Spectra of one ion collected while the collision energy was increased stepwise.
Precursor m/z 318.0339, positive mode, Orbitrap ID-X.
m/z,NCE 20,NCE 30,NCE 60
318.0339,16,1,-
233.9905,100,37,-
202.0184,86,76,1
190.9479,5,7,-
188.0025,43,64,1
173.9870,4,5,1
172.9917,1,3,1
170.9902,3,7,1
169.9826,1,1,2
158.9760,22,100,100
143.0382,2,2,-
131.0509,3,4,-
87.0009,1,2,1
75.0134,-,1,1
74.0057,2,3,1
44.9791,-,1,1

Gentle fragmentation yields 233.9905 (C9H10Cl2NS+) as the main ion, while stronger fragmentation makes 158.9760 (C7H5Cl2+) the main ion.
adduct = [M+H]+
fragments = 233.9905 C9H10Cl2NS+, 202.0184 C9H10Cl2N+, 158.9760 C7H5Cl2+
formula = C11H13Cl2N5S
name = N-(2,6-dichlorobenzyl)-2-[(1-methyl-1H-tetrazol-5-yl)sulfanyl]ethanamine
smiles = Cn1nnnc1SCCNCc1c(Cl)cccc1Cl
